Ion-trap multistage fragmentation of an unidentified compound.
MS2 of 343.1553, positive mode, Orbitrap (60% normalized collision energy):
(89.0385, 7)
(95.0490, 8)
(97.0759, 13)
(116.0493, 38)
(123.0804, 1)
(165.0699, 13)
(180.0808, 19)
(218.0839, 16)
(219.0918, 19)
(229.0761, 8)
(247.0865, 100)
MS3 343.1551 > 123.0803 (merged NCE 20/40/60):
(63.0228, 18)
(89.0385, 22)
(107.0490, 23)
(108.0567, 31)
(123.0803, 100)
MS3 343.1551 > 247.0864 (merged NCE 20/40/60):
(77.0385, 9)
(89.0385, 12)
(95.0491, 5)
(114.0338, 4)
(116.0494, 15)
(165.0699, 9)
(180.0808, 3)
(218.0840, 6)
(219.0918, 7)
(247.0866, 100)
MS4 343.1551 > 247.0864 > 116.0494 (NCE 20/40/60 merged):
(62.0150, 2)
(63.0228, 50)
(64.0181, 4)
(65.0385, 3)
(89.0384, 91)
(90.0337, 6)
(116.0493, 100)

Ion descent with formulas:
C21H19N4O+ -(C5H8N2)-> C16H11N2O+
1. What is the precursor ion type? [M+H]+
2. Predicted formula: C21H18N4O
3. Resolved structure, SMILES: c1(C)cc(C)nn1C(=O)c1cnn(-c2ccccc2)c1-c1ccccc1
